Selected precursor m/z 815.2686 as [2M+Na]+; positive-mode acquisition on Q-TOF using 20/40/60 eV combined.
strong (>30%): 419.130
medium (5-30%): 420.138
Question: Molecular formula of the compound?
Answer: C18H19F3N4O3
